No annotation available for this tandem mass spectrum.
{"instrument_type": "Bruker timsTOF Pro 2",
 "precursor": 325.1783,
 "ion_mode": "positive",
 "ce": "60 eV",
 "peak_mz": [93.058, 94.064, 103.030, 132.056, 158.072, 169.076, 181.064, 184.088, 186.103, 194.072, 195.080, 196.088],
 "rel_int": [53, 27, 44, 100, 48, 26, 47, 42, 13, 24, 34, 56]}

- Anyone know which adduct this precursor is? [M+H]+
- Chemical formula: C17H20N6O
- Structure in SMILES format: N#Cc1ccc(N2CCC(C(=O)NCCn3ccnc3)CC2)nc1
